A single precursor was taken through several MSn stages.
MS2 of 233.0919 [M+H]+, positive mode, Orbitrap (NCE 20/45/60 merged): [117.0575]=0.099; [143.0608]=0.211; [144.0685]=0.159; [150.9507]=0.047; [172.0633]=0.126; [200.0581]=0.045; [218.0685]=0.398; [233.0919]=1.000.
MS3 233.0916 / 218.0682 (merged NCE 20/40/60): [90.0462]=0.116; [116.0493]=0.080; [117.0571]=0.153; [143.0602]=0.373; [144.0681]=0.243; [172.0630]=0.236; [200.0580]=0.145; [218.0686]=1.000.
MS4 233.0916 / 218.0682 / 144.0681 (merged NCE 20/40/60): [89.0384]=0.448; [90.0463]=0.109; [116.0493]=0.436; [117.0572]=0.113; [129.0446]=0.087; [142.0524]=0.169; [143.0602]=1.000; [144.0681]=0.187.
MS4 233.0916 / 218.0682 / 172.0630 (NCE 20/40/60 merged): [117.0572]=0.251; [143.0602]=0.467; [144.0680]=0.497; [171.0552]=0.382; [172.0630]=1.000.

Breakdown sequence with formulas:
C12H13N2O3+, minus CH3 gives C11H10N2O3+, minus C2H2O3 gives C9H8N2+
C12H13N2O3+, minus CH3 gives C11H10N2O3+, minus CH2O2 gives C10H8N2O+
Question: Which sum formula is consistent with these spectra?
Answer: C12H12N2O3
Question: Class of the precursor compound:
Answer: Organic acids and derivatives > Carboxylic acids and derivatives
Question: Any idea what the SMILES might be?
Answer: O=C(O)c1ccc2c(c1)NC(=O)C1CCCN21
